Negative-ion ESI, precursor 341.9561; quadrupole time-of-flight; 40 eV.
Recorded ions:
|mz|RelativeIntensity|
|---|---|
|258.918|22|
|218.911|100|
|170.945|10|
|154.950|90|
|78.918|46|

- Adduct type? [M-H]-
- State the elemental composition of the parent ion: C11H9BrN3O3S-
- Fragment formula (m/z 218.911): C6H4BrO2S-
- Precursor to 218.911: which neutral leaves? C5H5N3O
- Predicted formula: C11H10BrN3O3S
- What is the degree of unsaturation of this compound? 8
- Anyone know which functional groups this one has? aniline nitrogen; sulfonamide; benzene ring; aryl bromide
- Annotated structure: O=S(=O)(Nc1noc(C2CC2)n1)c1ccc(Br)cc1
